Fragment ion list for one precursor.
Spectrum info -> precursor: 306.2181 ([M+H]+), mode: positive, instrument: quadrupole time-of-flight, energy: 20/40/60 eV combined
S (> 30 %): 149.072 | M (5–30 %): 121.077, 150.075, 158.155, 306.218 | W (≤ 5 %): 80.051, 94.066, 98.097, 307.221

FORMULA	C17H27N3O2
SMILES	CCCOC1CCCN(C(=O)Nc2ccc(C)nc2C)CC1
